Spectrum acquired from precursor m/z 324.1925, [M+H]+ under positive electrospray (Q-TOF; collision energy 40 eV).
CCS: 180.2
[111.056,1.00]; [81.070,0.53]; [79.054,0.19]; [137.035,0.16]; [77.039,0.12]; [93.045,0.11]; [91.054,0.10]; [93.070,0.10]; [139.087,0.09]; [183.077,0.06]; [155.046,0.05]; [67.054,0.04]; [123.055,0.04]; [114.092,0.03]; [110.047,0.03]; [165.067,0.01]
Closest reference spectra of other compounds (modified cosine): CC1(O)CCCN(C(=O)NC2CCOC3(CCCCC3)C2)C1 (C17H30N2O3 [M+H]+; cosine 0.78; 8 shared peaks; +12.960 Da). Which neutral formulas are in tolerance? C13H26FN3O5 (-1.3 ppm), C16H25N3O4 (+2.2 ppm), C10H26N7O3P (+5.4 ppm), C16H28ClF2NO (+7.7 ppm), C14H24F3N3O2 (+9.8 ppm); 23 CHNOPSFCl formulas within 10 ppm. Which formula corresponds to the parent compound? C16H25N3O4. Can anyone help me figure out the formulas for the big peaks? 137.035 C6H5N2O2+; 111.056 C5H7N2O+; 81.070 C6H9+; 79.054 C6H7+; 77.039 C6H5+. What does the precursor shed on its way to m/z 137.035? C10H21NO2. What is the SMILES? CCOc1ncccc1NC(=O)N(C)C1(CCO)CCOCC1.
